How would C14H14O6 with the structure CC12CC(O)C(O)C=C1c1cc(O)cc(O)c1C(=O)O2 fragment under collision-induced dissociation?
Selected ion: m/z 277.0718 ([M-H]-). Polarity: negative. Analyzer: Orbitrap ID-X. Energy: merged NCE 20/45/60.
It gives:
over 30% at m/z 277.070.
5 to 30% at m/z 173.060	197.060	233.081.
up to 5% at m/z 41.003	129.071	131.050	145.066	172.053	175.076	187.076	215.070.
